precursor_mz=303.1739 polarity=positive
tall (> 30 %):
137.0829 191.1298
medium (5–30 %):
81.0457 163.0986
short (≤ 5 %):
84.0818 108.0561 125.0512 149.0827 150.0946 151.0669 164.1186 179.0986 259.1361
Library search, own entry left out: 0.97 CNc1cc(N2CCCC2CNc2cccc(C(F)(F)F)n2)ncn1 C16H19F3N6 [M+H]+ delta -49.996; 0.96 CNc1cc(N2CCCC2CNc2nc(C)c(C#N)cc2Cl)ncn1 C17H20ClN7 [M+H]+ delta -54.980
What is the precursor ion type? [M+H]+
Possible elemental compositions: C15H19FN6 (+3.6 ppm), C9H21F3N6O2 (-3.9 ppm), C12H25F3N2OS (+8.8 ppm); 20 CHNOPSFCl formulas within 10 ppm
So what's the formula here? C15H19FN6
Formula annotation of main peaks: 191.1298 C10H15N4+; 163.0986 C8H11N4+; 137.0829 C6H9N4+
Can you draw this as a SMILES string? CNc1cc(N2CCCC2CNc2ccc(F)cn2)ncn1
Which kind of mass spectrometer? Bruker timsTOF Pro 2
Collision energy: 40 eV
